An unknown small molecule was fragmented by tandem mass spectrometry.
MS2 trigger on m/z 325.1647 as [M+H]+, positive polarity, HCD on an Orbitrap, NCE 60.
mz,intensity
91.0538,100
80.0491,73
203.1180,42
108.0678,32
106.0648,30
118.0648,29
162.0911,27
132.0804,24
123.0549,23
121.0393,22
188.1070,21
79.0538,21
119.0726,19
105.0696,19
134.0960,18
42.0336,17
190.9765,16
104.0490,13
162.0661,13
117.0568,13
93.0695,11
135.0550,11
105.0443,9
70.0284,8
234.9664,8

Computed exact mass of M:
324.1586
Parent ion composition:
C18H21N4O2+
For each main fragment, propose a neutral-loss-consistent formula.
203.1180 C12H15N2O+; 106.0648 C7H8N+; 80.0491 C5H6N+
Seeing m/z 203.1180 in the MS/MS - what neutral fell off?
C6H6N2O
What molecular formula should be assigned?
C18H20N4O2
Name:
N'-{1-[4-(4-morpholinyl)phenyl]ethylidene}nicotinohydrazide
Canonical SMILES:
CC(=NNC(=O)c1cccnc1)c1ccc(N2CCOCC2)cc1
